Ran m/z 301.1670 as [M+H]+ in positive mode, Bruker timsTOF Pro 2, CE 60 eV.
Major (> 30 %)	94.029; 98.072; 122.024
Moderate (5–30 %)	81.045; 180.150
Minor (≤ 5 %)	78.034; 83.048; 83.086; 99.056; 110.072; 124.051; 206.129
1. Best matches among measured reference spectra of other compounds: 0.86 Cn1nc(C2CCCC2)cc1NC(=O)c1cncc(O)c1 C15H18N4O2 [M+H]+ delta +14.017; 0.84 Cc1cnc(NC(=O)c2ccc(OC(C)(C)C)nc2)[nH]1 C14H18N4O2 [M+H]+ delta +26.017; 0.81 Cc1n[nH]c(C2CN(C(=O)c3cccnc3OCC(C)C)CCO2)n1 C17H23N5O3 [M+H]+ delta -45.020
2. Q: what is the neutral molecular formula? C16H20N4O2
3. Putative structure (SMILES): C1CCCCC1c1cc(NC(=O)c2cccnc2O)n(C)n1
4. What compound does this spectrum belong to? N-(3-cyclohexyl-1-methyl-1H-pyrazol-5-yl)-2-hydroxypyridine-3-carboxamide
